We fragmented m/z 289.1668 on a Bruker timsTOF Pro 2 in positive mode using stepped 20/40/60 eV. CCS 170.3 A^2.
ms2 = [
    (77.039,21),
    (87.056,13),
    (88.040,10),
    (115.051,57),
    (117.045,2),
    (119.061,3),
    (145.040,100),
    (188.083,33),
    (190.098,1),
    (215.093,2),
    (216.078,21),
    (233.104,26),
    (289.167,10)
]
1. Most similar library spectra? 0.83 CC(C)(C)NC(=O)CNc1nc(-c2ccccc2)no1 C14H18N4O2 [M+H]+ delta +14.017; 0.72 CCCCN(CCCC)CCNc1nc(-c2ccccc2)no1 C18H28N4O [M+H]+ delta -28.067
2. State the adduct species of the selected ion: [M+H]+
3. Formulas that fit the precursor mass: C12H21FN4O3 (-0.9 ppm), C15H20N4O2 (+3.1 ppm), C12H24ClF3N2 (+5.2 ppm), C8H17FN10O (+8.5 ppm); 16 CHNOPSFCl formulas within 10 ppm
4. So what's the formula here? C15H20N4O2
5. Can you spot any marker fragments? 77.039 = phenyl
6. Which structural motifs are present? amide, benzene ring
7. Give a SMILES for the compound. CN(CC(=O)NC(C)(C)C)c1nc(-c2ccccc2)no1
